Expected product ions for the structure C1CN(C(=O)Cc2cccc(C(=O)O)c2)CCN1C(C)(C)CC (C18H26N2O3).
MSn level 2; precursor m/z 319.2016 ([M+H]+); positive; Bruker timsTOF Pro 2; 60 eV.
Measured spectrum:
135.045=1.000 87.092=0.443 107.050=0.109 77.040=0.079 79.055=0.058 89.039=0.051 91.055=0.051 85.077=0.037 117.034=0.036
Ion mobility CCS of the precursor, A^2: 173.9
